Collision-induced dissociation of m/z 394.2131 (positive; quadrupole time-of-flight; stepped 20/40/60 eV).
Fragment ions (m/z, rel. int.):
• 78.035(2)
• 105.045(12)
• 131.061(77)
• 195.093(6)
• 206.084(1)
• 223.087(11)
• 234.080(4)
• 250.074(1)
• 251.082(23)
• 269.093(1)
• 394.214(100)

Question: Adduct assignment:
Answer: [M+H]+
Question: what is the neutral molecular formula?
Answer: C23H27N3O3
Question: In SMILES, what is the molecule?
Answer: CCC1(CO)CCCN(C(=O)c2cccc(OCc3cn4ccccc4n3)c2)C1
